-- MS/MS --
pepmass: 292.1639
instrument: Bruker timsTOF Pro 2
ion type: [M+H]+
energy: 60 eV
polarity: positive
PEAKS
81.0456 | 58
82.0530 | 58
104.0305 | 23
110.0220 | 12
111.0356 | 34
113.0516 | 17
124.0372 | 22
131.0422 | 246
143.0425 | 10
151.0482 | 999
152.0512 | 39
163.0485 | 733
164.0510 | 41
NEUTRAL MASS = 291.1558
PRECURSOR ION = C13H21F3N3O+
FRAGMENTS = 163.0485 C6H6F3N2+, 151.0482 C5H6F3N2+, 111.0356 C5H4FN2+, 82.0530 C4H6N2+
FORMULA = C13H20F3N3O
RDBE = 4
GROUPS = amide; imidazole; trifluoromethyl
SMILES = CN(Cc1nccn1CC(F)(F)F)C(=O)CC(C)(C)C
